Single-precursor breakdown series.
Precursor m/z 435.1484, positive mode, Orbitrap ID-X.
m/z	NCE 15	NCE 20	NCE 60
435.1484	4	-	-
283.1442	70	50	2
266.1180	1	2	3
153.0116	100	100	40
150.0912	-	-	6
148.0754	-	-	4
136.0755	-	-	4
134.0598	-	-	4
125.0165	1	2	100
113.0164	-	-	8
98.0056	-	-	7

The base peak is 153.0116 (C6H5N2OS+) when the collision energy is low and 125.0165 (C5H5N2S+) when it is high.
1. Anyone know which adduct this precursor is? [M+H]+
2. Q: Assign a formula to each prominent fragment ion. 283.1442 C17H19N2O2+; 153.0116 C6H5N2OS+; 125.0165 C5H5N2S+
3. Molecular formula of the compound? C23H22N4O3S
4. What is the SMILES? C(=O)(CSc1ncccn1)N1N=C(c2ccc(OC)cc2)CC1c1ccc(OC)cc1
